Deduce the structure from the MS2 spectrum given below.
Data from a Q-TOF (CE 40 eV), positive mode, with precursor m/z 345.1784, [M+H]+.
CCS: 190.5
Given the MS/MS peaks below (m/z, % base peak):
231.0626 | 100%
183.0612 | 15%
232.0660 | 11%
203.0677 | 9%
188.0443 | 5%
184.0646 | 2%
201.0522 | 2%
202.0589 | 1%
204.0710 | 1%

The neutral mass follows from [M+H]+ as 345.1784 - 1.0073 = 344.1711 Da.
At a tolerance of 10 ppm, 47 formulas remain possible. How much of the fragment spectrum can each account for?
C17H23F3N2O2 -0.1 ppm, 92%
C15H20N8O2 +0.6 ppm, 92%
C20H22F2N2O +3.2 ppm, 92%
The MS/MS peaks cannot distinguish C20H22F2N2O from C15H20N8O2. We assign C20H22F2N2O (+3.2 ppm error, RDBE 10).
The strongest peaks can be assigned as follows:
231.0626 C14H9F2O+, loss of C6H14N2
203.0677 C13H9F2+, loss of C7H14N2O
188.0443 C12H6F2+, loss of C8H17N2O
Interpreted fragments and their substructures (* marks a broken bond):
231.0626 *C(=O)c1ccc(-c2ccc(F)cc2C)c(F)c1
203.0677 *c1ccc(-c2ccc(F)cc2C)c(F)c1
188.0443 *c1ccc(-c2ccc(F)cc2*)c(F)c1
Formula C20H22F2N2O - structure CNCC1CCN(C(=O)c2ccc(-c3ccc(F)cc3C)c(F)c2)C1.
